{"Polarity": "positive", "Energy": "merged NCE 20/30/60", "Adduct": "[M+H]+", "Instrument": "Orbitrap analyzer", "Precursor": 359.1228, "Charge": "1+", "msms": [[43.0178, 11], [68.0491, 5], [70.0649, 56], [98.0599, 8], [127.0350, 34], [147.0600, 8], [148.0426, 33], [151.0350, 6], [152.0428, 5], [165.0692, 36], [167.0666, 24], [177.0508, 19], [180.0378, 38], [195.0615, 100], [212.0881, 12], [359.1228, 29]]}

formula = C16H20F2N2O3S
smiles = CC1(c2ccc(F)c(F)c2)CC1C(=O)NC1CC(NS(C)(=O)=O)C1
